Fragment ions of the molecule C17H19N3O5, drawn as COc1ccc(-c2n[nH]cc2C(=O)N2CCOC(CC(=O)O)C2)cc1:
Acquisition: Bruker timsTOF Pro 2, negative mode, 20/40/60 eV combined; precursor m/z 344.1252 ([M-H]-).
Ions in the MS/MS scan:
118.0303 (2), 129.0339 (6), 130.0426 (22) (C7H4N3-), 144.0661 (7) (C6H10NO3-), 158.0487 (100) (C9H6N2O-), 173.0718 (47) (C10H9N2O-), 185.0364 (10) (C10H5N2O2-), 217.0619 (60), 260.1045 (7) (C13H14N3O3-), 285.1124 (19), 300.1358 (50) (C16H18N3O3-), 344.1258 (75) (C17H18N3O5-)
